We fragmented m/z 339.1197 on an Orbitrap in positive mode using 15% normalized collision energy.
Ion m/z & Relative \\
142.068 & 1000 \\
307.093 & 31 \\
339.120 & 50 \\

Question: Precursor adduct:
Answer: [M+H]+
Question: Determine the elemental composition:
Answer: C16H22N2O2S2
Question: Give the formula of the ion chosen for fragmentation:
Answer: C16H23N2O2S2+
Question: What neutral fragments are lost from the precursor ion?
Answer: CH4O (methanol) to 307.093
Question: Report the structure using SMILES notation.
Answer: O=C(OC)c1c(NC(=S)N2CCCC(C)C2)sc2c1CCC2
